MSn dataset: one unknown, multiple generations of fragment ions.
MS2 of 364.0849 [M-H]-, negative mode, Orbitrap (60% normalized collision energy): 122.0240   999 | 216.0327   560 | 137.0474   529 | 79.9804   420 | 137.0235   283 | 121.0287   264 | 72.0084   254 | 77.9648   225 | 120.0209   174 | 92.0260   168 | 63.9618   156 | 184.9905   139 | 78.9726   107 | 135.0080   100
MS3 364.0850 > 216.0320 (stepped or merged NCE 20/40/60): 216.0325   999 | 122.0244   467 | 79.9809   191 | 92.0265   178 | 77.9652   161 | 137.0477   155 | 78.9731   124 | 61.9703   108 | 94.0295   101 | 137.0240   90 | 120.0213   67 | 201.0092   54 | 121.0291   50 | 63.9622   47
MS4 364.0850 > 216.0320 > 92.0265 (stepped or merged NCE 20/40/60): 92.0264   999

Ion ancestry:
C17H18NO6S- -(C9H8O2)-> C8H10NO4S- -(C2H6NO3S)-> C6H4O-
- Give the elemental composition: C17H19NO6S
- Translate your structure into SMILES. COc1ccc(OC)c(S(=O)(=O)NC(Cc2ccccc2)C(=O)O)c1
